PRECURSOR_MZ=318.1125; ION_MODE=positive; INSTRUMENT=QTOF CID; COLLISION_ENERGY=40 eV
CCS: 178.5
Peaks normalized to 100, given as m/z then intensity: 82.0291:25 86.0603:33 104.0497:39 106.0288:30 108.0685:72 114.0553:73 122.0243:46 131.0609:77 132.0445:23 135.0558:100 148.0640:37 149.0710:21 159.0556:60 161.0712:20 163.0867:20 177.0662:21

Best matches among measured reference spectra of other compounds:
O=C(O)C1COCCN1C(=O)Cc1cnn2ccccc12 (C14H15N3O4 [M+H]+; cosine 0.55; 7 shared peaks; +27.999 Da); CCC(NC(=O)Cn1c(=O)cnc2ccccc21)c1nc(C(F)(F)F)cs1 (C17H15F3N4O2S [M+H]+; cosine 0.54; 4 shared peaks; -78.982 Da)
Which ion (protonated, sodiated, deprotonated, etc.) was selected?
[M+H]+
Formula:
C12H19N3O5S
Precursor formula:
C12H20N3O5S+
Identify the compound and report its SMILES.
c1nc(S(=O)(=O)NC)ccc1C(=O)NC(C)C(OC)OC
